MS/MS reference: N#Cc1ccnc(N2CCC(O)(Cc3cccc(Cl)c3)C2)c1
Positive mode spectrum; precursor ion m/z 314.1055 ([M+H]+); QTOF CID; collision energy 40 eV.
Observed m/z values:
ProductMz | Height
---: | ---:
177.047 | 4
171.080 | 29
170.072 | 47
156.058 | 7
155.061 | 11
144.056 | 62
142.078 | 12
141.071 | 5
132.056 | 12
130.078 | 8
129.071 | 4
125.016 | 100
